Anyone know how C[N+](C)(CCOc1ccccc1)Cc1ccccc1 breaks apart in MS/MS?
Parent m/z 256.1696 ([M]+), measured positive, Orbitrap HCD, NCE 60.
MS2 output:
strong (>30%): 91.0538 [C7H7+]
medium (5-30%): 72.0803 [C4H10N+]
weak (<5%): 58.0648 [C3H8N+] 65.0382 [C5H5+] 71.0725 [C4H9N+]
